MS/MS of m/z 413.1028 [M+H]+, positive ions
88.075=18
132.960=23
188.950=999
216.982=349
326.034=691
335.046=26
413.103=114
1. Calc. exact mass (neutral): 412.0957
2. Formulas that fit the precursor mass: C19H22Cl2N2O4 (-0.3 ppm), C13H20N2O13 (-2.5 ppm), C15H29Cl2F2O2PS (-3.8 ppm); 122 CHNOPSFCl formulas within 5 ppm
3. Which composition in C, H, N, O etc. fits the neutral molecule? C19H22Cl2N2O4
4. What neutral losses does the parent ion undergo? C4H9NO (morpholine) to 326.034
5. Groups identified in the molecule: amide; tertiary amine; benzene ring; morpholine; furan; aryl chloride
6. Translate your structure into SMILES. CCOc1c(Cl)cc(C(=O)NCC(c2ccco2)N2CCOCC2)cc1Cl
7. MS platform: Orbitrap ID-X
8. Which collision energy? stepped or merged NCE 15/20/60
